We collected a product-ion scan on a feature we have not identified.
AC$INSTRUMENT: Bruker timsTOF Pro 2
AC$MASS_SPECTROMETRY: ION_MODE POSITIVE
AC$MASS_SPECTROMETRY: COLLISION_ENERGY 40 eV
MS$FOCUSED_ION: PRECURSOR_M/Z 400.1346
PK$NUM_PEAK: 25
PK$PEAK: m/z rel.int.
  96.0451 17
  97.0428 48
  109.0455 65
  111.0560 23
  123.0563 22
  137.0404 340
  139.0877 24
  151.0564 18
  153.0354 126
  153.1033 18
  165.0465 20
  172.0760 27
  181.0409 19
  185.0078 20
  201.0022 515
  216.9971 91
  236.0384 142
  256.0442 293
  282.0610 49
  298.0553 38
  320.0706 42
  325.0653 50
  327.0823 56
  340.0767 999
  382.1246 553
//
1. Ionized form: [M+H]+
2. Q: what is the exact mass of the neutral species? 399.1264
3. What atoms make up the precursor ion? C17H23FN3O5S+
4. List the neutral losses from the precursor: H2O (water) to 382.1246
5. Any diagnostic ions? 109.0455 = fluorobenzyl
6. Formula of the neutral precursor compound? C17H22FN3O5S
7. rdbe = 8
8. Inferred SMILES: Cc1cc(C(=O)O)c(F)c(S(=O)(=O)N2CCC3C(C2)NC(=O)N3C(C)C)c1
